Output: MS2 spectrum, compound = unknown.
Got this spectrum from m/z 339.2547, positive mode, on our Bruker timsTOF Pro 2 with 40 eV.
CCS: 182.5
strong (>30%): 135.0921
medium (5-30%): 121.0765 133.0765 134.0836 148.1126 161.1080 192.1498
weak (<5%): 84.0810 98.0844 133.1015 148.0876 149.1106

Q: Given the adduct [M+H]+, what is the neutral mass? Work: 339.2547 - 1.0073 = 338.2474 Da.
Q: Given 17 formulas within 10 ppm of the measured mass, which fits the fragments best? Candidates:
C21H30N4 +1.1 ppm, 94%
C18H31FN4O -2.3 ppm, 94%
C20H35ClN2 -4.3 ppm, 77%
C18H34N4S -8.9 ppm, 94%
Rather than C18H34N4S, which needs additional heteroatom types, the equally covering C21H30N4 is selected (+1.1 ppm, RDBE 9).
Main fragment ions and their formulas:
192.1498 C11H18N3+, loss of C10H13N
161.1080 C10H13N2+, loss of C11H18N2
148.1126 C10H14N+, loss of C11H17N3
135.0921 C8H11N2+, loss of C13H20N2
134.0836 C8H10N2+, loss of C13H21N2
133.1015 C10H13+, loss of C11H18N4
133.0765 C8H9N2+, loss of C13H22N2
121.0765 C7H9N2+, loss of C14H22N2
84.0810 C5H10N+, loss of C16H21N3
Fragmentation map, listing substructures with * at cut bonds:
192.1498 *Cc1ccc(N2CCN(C)CC2)nc1
148.1126 *NC(C)c1ccc(C)cc1C
135.0921 *c1ccc(CNC(*)C)cn1
134.0836 *c1ccc(CNC(*)C)cn1
Record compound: [1-(2,4-dimethylphenyl)ethyl]({[6-(4-methylpiperazin-1-yl)pyridin-3-yl]methyl})amine [C21H30N4] Cc1ccc(C(C)NCc2ccc(N3CCN(C)CC3)nc2)c(C)c1
